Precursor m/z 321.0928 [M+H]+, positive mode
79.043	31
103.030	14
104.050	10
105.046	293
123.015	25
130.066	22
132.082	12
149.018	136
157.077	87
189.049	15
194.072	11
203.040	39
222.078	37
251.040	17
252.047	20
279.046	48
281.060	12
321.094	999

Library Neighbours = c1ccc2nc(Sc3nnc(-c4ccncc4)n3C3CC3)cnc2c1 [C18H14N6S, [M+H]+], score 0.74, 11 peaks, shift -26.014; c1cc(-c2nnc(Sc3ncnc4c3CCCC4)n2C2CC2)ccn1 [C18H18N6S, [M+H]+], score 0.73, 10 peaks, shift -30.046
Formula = C16H12N6S
Fragments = 279.046 C13H7N6S+, 203.040 C9H7N4S+, 105.046 C6H5N2+
Smiles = N#Cc1ccc(Sc2nnc(-c3ccncc3)n2C2CC2)nc1
Instrument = Bruker timsTOF Pro 2
Collision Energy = 20/40/60 eV combined
Ccs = 184.7
